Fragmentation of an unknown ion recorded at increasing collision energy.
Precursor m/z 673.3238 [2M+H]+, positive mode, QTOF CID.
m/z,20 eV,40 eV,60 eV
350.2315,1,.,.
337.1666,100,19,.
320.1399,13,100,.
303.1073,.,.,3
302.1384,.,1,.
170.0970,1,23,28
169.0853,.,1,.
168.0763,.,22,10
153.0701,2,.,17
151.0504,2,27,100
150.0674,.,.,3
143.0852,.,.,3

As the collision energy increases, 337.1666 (C19H21N4O2+) gives way to 151.0504 (C7H7N2O2+) as the dominant ion.
- What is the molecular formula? C19H20N4O2
- SMILES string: NCC(NC(=O)c1cc2n(n1)CCCO2)c1ccc2ccccc2c1
